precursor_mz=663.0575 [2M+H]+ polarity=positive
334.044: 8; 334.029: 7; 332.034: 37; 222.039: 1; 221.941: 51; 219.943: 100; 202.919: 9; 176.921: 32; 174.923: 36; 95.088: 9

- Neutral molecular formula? C13H18BrNO2S
- Major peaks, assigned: 219.943 C6H7BrNOS+, 95.088 C7H11+
- Structure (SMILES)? O=C(Cc1cscc1Br)NC1CCC(CO)CC1
- Instrument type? Bruker timsTOF Pro 2
- Which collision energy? 60 eV
- Collision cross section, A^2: 243.4
